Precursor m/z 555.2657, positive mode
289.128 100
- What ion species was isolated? [2M+Na]+
- Neutral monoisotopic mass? 266.1379
- Empirical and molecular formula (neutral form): C12H18N4O3
- Annotated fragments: 289.128 C12H18N4NaO3+
- MS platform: Bruker timsTOF Pro 2
- Which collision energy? 20 eV
- CCS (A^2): 240.2
